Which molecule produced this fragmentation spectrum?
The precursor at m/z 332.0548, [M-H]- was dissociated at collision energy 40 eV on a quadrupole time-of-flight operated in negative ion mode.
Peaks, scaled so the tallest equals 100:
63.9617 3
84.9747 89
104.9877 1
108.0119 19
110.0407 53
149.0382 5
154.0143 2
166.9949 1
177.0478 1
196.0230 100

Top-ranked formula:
C12H16FN3O3S2
SMILES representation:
S(=O)(=O)(N(C)C)N1CSCC1C(=O)Nc1ccc(F)cc1
